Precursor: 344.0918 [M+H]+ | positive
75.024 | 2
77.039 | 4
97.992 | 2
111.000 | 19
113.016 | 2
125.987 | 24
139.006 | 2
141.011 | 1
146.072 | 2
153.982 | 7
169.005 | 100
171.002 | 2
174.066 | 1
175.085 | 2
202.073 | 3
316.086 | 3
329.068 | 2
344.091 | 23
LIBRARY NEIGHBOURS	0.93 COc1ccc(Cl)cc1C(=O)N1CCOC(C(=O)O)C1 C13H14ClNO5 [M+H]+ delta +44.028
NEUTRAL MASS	343.0836
CANDIDATE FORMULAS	C10H19Cl2F4N3O (+1.1 ppm), C16H14ClN5O2 (+2.7 ppm), C11H15Cl2N9 (+5.2 ppm); 89 CHNOPSFCl formulas within 10 ppm
FORMULA	C16H14ClN5O2
DIAGNOSTIC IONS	77.039 = phenyl
RDBE	12
NAME	5-chloro-2-methoxy-N-[3-methyl-4-(1H-1,2,3,4-tetrazol-1-yl)phenyl]benzamide
SMILES	c1(C)cc(NC(=O)c2cc(Cl)ccc2OC)ccc1-n1cnnn1
INSTRUMENT	Bruker timsTOF Pro 2
COLLISION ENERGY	20/40/60 eV combined
CCS	275.6
